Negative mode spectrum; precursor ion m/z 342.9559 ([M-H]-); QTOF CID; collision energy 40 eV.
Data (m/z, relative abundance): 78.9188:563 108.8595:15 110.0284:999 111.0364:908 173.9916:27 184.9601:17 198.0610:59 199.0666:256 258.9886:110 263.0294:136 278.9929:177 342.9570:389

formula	C12H10BrFN2O2S
fragments	263.0294 C12H8FN2O2S-, 111.0364 C5H4FN2-, 78.9188 Br-
diagnostic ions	78.9188 = bromide
smiles	Cc1ccc(Br)c(S(=O)(=O)Nc2ccncc2F)c1
